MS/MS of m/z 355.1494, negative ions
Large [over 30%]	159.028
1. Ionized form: [M-H]-
2. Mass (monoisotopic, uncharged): 356.1558
3. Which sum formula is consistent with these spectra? C20H24N2O2S
4. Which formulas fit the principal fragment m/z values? 159.028 C10H7S-
5. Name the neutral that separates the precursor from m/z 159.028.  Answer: C10H16N2O2
6. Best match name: N-[(2S,3R)-2-tert-butyl-6-oxopiperidin-3-yl]-5-phenylthiophene-2-carboxamide
7. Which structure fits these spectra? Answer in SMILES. CC(C)(C)C1NC(=O)CCC1NC(=O)c1ccc(-c2ccccc2)s1
8. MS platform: Bruker timsTOF Pro 2
9. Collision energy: 40 eV
10. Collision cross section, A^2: 194.0
